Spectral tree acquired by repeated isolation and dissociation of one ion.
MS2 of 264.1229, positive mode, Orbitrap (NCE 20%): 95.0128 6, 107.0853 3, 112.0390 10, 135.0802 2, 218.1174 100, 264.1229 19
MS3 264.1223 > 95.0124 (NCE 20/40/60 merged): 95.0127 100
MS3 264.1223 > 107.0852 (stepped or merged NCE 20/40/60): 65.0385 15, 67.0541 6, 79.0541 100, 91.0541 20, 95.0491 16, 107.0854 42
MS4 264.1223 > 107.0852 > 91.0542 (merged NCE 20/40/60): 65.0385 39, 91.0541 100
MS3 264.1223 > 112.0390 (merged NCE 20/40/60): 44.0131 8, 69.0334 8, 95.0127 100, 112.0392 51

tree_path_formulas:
C14H18NO4+ -(C9H15NO2)-> C5H3O2+
C14H18NO4+ -(C6H7NO4)-> C8H11+ -(CH4)-> C7H7+
C14H18NO4+ -(C9H12O2)-> C5H6NO2+
{"adduct": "[M+H]+", "formula": "C14H17NO4", "smiles": "N1(C(=O)c2ccco2)C(C(=O)O)CC2CCCCC21", "name": "1-(furan-2-carbonyl)-octahydro-1H-indole-2-carboxylic acid"}
